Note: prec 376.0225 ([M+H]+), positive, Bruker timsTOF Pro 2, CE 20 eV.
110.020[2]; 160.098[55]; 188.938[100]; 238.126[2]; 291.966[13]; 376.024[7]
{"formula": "C14H18BrNO4S", "name": "2-[2-(5-bromothiophen-2-yl)-N-(oxan-4-yl)propanamido]acetic acid", "smiles": "C1COCCC1N(CC(=O)O)C(=O)C(C)c1ccc(Br)s1"}
